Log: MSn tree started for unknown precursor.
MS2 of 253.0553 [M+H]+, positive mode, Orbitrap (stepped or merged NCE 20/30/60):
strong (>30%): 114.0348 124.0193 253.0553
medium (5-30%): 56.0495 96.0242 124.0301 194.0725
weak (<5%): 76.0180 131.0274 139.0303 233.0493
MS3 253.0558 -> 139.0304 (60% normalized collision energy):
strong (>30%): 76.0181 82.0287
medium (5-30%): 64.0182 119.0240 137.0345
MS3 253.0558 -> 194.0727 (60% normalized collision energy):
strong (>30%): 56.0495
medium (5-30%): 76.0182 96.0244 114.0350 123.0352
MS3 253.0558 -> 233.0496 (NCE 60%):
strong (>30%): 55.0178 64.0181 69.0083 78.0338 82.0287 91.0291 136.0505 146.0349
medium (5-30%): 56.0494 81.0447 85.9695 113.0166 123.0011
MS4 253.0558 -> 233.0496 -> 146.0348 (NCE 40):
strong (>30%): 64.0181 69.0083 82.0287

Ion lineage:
C10H10FN4OS+ -(C4H6N2S)-> C6H4FN2O+
C10H10FN4OS+ -(CHNS)-> C9H9FN3O+
C10H10FN4OS+ -(FH)-> C10H9N4OS+
{"formula": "C10H9FN4OS", "name": "N-(5-Ethyl-1,3,4-thiadiazol-2-yl)-6-fluoropyridine-3-carboxamide", "smiles": "c1cc(F)ncc1C(=O)Nc1nnc(CC)s1"}
